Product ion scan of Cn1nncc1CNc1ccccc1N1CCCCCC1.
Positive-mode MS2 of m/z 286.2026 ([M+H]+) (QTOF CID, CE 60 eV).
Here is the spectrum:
77.039 8.5% (C6H5+); 91.055 11.1% (C7H7+); 92.050 22.4% (C6H6N+); 94.066 10.2% (C6H8N+); 103.054 10.4% (C8H7+); 106.066 10.1% (C7H8N+); 107.061 8.4% (C6H7N2+); 108.069 12.6% (C6H8N2+); 117.059 13.7% (C8H7N+); 118.053 14.7% (C7H6N2+); 118.066 10.1% (C8H8N+); 119.061 96.9% (C7H7N2+); 130.066 100.0% (C9H8N+); 131.063 55.7% (C8H7N2+); 132.069 63.4% (C8H8N2+); 133.077 49.4% (C8H9N2+); 145.077 52.0% (C9H9N2+); 147.092 13.8% (C9H11N2+); 159.093 13.2% (C10H11N2+)
CCS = 162.9
